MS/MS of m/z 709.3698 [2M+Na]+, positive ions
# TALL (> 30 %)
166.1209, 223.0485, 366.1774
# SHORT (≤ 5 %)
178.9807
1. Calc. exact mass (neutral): 343.1896
2. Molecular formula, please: C19H25N3O3
3. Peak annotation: 223.0485 C11H8N2NaO2+, 166.1209 C8H17NNaO+
4. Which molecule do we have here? 3-[(2-hydroxycyclohexyl)methyl]-3-methyl-1-[(2-oxo-1,2-dihydroquinolin-4-yl)methyl]urea
5. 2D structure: CN(CC1CCCCC1O)C(=O)NCc1cc(=O)[nH]c2ccccc12
6. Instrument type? Bruker timsTOF Pro 2
7. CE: 60 eV
8. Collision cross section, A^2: 252.5
